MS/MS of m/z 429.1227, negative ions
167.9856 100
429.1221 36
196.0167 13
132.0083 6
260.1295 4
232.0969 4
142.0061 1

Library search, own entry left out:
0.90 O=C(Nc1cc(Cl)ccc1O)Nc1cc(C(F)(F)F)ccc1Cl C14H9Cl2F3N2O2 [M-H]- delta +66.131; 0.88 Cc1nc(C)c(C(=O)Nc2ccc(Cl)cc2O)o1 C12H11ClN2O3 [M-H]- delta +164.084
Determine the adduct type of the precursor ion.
[M-H]-
Neutral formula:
C22H23ClN2O5
Which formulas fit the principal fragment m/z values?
196.0167 C9H7ClNO2-; 167.9856 C7H3ClNO2-; 132.0083 C7H2NO2-
Elucidated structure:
CCOc1cc2c(cc1CNC(=O)CCn1c(=O)oc3cc(Cl)ccc31)OC(C)C2
MS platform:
Bruker timsTOF Pro 2
CE:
20/40/60 eV combined
CCS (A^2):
208.3
